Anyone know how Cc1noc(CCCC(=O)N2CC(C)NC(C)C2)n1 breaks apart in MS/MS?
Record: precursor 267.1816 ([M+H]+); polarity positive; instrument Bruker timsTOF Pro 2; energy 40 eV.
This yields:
'80.0499' '3' "C5H6N+"
'82.0533' '9' "C4H6N2+"
'82.0654' '4' "C5H8N+"
'83.0245' '14' "C3H3N2O+"
'96.0447' '9' "C5H6NO+"
'97.0766' '14' "C5H9N2+"
'98.0971' '34' "C6H12N+"
'99.0560' '3' "C4H7N2O+"
'111.0559' '9' "C5H7N2O+"
'112.0762' '14' "C6H10NO+"
'113.1082' '11' "C6H13N2+"
'115.1237' '100' "C6H15N2+"
'125.0718' '45' "C6H9N2O+"
'152.0828' '11' "C7H10N3O+"
'152.1082' '15' "C9H14NO+"
'153.0668' '52' "C7H9N2O2+"
CCS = 162.5
